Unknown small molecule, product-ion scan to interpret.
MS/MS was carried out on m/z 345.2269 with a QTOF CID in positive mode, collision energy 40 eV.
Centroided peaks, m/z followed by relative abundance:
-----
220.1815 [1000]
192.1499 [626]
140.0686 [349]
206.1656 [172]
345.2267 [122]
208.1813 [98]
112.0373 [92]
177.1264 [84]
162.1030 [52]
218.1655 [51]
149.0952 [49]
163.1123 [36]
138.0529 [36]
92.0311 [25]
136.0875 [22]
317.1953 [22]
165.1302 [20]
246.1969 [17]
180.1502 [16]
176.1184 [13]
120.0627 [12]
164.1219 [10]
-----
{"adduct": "[M+H]+", "neutral_mass": "344.2188", "precursor_ion": "C17H28F3N4+", "fragments": "220.1815 C13H22N3+, 192.1499 C11H18N3+, 140.0686 C5H9F3N+", "formula": "C17H27F3N4", "rdbe": "5", "groups": "tertiary amine, aniline nitrogen, pyrimidine, trifluoromethyl", "name": "1-[4,6-dimethyl-5-(2-methylpropyl)pyrimidin-2-yl]-4-(2,2,2-trifluoroethyl)-1,4-diazepane", "smiles": "Cc1nc(N2CCCN(CC(F)(F)F)CC2)nc(C)c1CC(C)C"}
